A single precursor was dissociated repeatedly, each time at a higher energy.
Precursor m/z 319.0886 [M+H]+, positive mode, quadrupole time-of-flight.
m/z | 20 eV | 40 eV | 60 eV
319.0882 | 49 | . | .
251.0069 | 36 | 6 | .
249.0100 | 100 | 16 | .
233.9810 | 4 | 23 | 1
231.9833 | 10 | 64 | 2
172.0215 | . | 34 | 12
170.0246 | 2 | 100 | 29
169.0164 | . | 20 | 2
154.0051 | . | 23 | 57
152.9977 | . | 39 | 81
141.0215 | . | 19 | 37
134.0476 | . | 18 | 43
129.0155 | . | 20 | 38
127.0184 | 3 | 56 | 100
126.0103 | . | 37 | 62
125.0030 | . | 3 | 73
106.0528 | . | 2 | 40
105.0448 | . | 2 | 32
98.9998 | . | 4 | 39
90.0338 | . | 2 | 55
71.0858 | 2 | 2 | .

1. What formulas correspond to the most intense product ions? 249.0100 C8H10ClN2O3S+, 231.9833 C8H7ClNO3S+, 169.0164 C7H6ClN2O+, 154.0051 C7H5ClNO+, 141.0215 C6H6ClN2+, 134.0476 C7H6N2O+, 126.0103 C6H5ClN+, 90.0338 C6H4N+
2. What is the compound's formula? C13H19ClN2O3S
3. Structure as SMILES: CC(NC(=O)c1ccc(Cl)c(NS(C)(=O)=O)c1)C(C)C
